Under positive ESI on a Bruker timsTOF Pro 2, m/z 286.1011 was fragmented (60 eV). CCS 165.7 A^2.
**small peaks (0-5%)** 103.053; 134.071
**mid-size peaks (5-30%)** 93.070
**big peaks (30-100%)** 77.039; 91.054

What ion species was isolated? [M+H]+. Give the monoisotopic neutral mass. 285.0936. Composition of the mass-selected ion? C15H16N3OS+. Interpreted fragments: 103.053 C8H7+, 93.070 C7H9+, 91.054 C7H7+, 77.039 C6H5+. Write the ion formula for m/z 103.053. C8H7+. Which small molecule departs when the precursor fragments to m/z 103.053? C7H9N3OS. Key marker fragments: 91.054 = benzyl/tropylium; 77.039 = phenyl. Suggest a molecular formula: C15H15N3OS. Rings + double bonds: 10. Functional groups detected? alcohol; nitrile; thioether; benzene ring. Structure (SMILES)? c1(CO)ccc(CSc2nnc(C)c(C)c2C#N)cc1.
